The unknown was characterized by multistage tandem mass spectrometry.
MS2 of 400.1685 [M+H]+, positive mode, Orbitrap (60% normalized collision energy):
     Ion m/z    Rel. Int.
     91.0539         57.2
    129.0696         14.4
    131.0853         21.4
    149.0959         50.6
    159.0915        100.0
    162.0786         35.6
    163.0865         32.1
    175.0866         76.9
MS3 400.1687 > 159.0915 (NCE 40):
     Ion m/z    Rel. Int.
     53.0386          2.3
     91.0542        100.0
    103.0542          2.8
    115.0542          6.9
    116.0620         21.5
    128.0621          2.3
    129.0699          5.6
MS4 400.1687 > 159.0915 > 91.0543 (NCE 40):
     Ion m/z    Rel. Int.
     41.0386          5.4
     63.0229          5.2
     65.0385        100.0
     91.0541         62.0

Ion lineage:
C21H26N3O3S+ -(C11H15NO3S)-> C10H11N2+ -(C3H4N2)-> C7H7+
1. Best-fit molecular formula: C21H25N3O3S
2. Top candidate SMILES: Cc1nn(CCNS(=O)(=O)c2ccc3c(c2)CCCC3)c(C)c1-c1ccco1
